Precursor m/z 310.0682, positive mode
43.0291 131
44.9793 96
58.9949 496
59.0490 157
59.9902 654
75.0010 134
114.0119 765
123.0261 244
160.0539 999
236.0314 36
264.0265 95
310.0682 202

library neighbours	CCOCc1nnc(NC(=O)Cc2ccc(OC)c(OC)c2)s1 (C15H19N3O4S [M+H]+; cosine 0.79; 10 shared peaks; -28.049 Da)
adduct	[M+H]+
candidate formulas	C13H15N3O2S2 (+1.1 ppm), C11H20NO3PS2 (-4.2 ppm), C18H12FNOS (-4.7 ppm); 36 CHNOPSFCl formulas within 5 ppm
formula	C13H15N3O2S2
fragments	160.0539 C5H10N3OS+; 114.0119 C3H4N3S+; 59.9902 CH2NS+
groups	amide; thioether; benzene ring
smiles	CCOCc1nnc(NC(=O)CSc2ccccc2)s1
name	N-[5-(ethoxymethyl)-1,3,4-thiadiazol-2-yl]-2-(phenylthio)acetamide
instrument	Orbitrap ID-X, MSn scans merged into one pseudo-MS2
collision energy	merged NCE 20/30/40/60
